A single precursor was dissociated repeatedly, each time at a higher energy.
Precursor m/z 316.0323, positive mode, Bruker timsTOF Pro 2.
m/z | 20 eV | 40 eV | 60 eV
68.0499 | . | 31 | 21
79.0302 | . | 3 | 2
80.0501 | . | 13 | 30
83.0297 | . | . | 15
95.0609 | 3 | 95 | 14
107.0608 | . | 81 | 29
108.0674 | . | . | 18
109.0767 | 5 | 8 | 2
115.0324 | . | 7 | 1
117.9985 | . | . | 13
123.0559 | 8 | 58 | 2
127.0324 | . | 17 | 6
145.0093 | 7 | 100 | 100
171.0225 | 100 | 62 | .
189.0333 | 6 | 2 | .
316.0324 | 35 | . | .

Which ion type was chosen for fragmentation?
[M+H]+
Can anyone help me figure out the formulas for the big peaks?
171.0225 C6H7N2O2S+; 127.0324 C5H7N2S+; 108.0674 C6H8N2+; 107.0608 C6H7N2+; 95.0609 C5H7N2+
Anyone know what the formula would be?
C12H11ClFN3O2S
Predicted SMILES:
O=S(=O)(Nc1ccc(F)c(Cl)c1)c1cnc2n1CCC2
